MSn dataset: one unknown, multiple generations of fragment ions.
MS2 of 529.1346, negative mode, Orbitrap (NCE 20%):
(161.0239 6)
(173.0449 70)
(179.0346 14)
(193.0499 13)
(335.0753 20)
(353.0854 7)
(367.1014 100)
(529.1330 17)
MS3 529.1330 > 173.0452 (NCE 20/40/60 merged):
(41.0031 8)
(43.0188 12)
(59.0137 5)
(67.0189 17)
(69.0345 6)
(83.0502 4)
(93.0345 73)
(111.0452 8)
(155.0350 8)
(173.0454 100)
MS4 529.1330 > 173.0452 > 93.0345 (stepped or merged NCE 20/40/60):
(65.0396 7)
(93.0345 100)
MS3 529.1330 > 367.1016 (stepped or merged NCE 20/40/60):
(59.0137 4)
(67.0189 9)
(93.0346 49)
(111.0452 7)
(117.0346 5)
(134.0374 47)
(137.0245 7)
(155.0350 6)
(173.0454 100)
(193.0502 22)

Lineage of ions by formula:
C26H25O12- -(C19H16O7)-> C7H9O5- -(CH4O4)-> C6H5O-
C26H25O12- -(C9H6O3)-> C17H19O9-
1. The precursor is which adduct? [M-H]-
2. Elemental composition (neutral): C26H26O12
3. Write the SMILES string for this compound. c1(O)ccc(C=CC(=O)OC2CC(O)(C(=O)O)CC(O)C2OC(=O)C=Cc2ccc(OC)c(O)c2)cc1O
